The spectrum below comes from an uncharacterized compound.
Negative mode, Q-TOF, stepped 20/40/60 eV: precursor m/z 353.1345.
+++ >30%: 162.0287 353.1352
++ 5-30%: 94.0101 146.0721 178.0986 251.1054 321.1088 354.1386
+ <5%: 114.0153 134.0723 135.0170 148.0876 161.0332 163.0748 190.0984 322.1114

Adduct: [M-H]-
Precursor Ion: C15H16F3N6O-
Fragments: 321.1088 C14H12F3N6-; 178.0986 C9H12N3O-; 162.0287 C5H3F3N3-; 146.0721 C8H8N3-
Formula: C15H17F3N6O
Rdbe: 9
Groups: methoxy; aniline nitrogen; pyrrolidine; trifluoromethyl
Smiles: n1[nH]c(C2CC(OC)CN2c2ccc(C(F)(F)F)nn2)nc1C1CC1
Name: 3-[(2S,4R)-2-(3-cyclopropyl-1H-1,2,4-triazol-5-yl)-4-methoxypyrrolidin-1-yl]-6-(trifluoromethyl)pyridazine
